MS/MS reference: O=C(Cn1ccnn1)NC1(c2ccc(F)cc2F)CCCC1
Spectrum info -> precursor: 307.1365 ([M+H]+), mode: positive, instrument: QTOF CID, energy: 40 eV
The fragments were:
strong (>30%): 70.041 [C2H4N3+] 127.036 [C7H5F2+] 181.083 [C11H11F2+]
medium (5-30%): 82.041 [C3H4N3+] 110.035 [C4H4N3O+] 127.062 [C4H7N4O+]
weak (<5%): 179.067 [C11H9F2+]
CCS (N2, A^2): 175.0
